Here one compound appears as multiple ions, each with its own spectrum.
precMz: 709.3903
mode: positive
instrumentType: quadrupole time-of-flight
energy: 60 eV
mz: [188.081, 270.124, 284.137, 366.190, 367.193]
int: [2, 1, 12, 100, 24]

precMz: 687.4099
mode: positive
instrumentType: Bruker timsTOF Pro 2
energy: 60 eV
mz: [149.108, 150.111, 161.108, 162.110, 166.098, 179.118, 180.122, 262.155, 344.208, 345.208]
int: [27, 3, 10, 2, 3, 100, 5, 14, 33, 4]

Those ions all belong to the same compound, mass 343.2005 from 709.3903 as [2M+Na]+, 343.2013 from 687.4099 as [2M+H]+.
Formula: C18H25N5O2
Fragments: from the [2M+Na]+ precursor, 366.190 C18H25N5NaO2+; 284.137 C14H19N3NaO2+
Smiles: CN(C)c1ccnc(C(=O)NC(c2nccn2C)C2CCOCC2)c1
